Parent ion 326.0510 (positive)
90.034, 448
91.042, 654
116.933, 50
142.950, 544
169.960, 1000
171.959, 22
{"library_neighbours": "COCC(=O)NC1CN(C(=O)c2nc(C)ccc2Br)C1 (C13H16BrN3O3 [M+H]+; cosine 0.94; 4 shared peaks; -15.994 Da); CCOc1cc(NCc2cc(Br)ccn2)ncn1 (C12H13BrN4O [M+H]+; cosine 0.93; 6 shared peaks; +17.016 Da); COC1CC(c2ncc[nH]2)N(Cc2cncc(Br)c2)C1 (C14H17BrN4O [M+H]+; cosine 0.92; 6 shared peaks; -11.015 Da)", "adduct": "[M+H]+", "formula": "C13H16BrN3O2", "fragments": "169.960 C6H5BrN+, 91.042 C6H5N+, 90.034 C6H4N+", "rdbe": "7", "smiles": "CCN(C(=O)c1nc(C)ccc1Br)C1CCNC1=O", "instrument": "Bruker timsTOF Pro 2", "collision_energy": "60 eV", "ccs": "160.4"}
